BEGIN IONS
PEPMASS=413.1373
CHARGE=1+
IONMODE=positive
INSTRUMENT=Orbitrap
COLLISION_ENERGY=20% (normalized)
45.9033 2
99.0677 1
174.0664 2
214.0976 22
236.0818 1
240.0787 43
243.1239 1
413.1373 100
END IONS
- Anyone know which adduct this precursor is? [M+H]+
- What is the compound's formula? C21H21ClN4O3
- Structure, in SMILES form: Cc1cc(OCC(=O)NCCCn2nc(-c3ccncc3)ccc2=O)ccc1Cl
